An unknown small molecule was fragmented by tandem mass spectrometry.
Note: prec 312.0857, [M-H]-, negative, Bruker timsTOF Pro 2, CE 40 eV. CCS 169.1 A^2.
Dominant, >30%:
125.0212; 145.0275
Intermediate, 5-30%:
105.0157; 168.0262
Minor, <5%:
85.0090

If [M-H]- is correct, the neutral compound is 312.0857 + 1.0073 = 313.0930 Da.
How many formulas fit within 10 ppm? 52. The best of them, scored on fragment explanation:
C15H14F3NO3 +1.3 ppm, 100%
C10H12FN7O4 -1.6 ppm, 100%
C13H11F4N5 -6.6 ppm, 100%
Fragment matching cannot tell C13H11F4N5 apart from C15H14F3NO3; the correct formula is C15H14F3NO3 (+1.3 ppm, RDBE 8).
Taking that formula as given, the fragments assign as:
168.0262 C8H4F2NO-, loss of C7H9FO2
145.0275 C7H4F3-, loss of C8H9NO3
125.0212 C7H3F2-, loss of C8H10FNO3
Candidate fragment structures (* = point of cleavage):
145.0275 *c1ccc(C(F)F)cc1F
The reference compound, O=C(O)C1CC2CCC1N2C(=O)c1ccc(C(F)F)cc1F, has the formula C15H14F3NO3.
